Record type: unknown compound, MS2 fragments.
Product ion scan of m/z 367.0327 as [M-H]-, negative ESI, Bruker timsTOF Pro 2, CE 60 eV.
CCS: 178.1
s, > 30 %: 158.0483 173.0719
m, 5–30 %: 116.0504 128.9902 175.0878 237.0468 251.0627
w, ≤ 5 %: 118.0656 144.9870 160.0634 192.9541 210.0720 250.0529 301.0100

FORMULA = C16H14ClFN2O3S
SMILES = CN1CCc2c(NS(=O)(=O)c3cc(F)ccc3Cl)cccc2C1=O
